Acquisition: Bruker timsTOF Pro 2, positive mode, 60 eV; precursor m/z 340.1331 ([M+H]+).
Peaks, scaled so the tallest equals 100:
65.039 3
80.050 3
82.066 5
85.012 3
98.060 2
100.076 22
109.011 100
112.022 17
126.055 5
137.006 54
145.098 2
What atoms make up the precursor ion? C15H22N3O4S+. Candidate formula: C15H21N3O4S. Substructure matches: amide; alcohol; piperidine; thiophene. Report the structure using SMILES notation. CC(=O)NC(CC(=O)N1CCCC(O)(C(N)=O)C1)c1cccs1. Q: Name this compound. 1-[3-acetamido-3-(thiophen-2-yl)propanoyl]-3-hydroxypiperidine-3-carboxamide.
